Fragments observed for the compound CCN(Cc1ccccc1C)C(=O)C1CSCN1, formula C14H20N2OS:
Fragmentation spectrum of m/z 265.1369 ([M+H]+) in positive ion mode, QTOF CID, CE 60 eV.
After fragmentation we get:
(77.0387;0.83), (79.0545;0.46), (88.0222;0.05)
(103.0545;0.38), (105.0701;1.00)
CCS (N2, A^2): 160.5
